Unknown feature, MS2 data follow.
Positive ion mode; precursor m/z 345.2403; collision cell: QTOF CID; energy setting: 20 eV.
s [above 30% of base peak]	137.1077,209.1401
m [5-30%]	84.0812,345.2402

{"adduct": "[M+H]+", "precursor_ion": "C18H29N6O+", "fragments": "209.1401 C10H17N4O+; 137.1077 C8H13N2+; 84.0812 C5H10N+", "diagnostic_ions": "84.0812 = tetrahydropyridinium (piperidine type)", "formula": "C18H28N6O", "groups": "amide; tertiary amine; piperidine; pyrazole", "smiles": "c1cc(C(=O)NC)nn1C1CCCN(Cc2c[nH]nc2C(C)(C)C)C1"}
